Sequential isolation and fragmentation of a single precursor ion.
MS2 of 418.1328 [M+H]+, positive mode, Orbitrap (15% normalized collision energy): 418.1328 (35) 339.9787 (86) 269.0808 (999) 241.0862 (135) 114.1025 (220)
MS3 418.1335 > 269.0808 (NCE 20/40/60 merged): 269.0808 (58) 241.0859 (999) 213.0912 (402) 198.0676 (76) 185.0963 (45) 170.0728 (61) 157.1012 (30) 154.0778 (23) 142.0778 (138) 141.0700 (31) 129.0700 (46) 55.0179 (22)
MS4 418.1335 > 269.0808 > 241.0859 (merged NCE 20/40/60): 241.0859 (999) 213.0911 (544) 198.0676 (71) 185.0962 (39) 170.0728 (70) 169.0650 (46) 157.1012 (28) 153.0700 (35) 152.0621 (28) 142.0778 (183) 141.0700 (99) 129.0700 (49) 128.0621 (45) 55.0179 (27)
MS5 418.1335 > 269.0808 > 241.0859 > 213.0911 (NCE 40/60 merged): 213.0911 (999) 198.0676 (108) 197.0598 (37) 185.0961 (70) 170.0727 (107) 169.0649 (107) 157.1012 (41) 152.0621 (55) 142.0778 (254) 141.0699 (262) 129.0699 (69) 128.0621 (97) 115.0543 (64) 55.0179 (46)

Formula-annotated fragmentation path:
C21H24NO6S+ -(C5H11NO2S)-> C16H13O4+ -(CO)-> C15H13O3+ -(CO)-> C14H13O2+
formula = C21H23NO6S
name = N-(3-methyl-1,1-dioxidotetrahydro-3-thienyl)-2-(3,4,9-trimethyl-7-oxo-7H-furo[2,3-f]chromen-8-yl)acetamide
smiles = Cc1coc2c1c(C)cc1oc(=O)c(CC(=O)NC3(C)CCS(=O)(=O)C3)c(C)c12
